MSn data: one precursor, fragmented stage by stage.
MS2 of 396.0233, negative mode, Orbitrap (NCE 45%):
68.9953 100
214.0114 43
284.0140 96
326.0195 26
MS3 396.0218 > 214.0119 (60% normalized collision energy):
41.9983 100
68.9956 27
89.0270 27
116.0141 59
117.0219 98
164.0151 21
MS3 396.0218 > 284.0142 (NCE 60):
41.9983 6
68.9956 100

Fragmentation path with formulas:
C16H9ClF6NO2- -(C7H6ClF3)-> C9H3F3NO2-
Anyone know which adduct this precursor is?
[M-H]-
What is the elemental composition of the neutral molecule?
C16H10ClF6NO2
Give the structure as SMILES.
O=C(Nc1ccc(C(O)(C(F)(F)F)C(F)(F)F)cc1)c1ccccc1Cl
